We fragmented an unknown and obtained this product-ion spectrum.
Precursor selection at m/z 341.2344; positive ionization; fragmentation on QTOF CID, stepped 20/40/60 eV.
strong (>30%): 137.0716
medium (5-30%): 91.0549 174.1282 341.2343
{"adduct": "[M+H]+", "formula": "C20H28N4O", "smiles": "Cc1nn(C)c(C)c1C(=O)N(C)C1CCN(Cc2ccccc2)CC1"}
